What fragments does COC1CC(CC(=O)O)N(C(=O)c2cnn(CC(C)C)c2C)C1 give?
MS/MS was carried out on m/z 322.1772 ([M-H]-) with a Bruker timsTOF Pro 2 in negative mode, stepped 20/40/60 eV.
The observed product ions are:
{"m_z": [81.0462, 137.1083, 190.0985, 246.1617, 278.1878, 322.1781], "h": [6, 17, 2, 100, 7, 22], "label": ["C4H5N2-", "C8H13N2-", "C10H12N3O-", "C14H20N3O-", "C15H24N3O2-", "C16H24N3O4-"]}
Collision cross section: 181.8
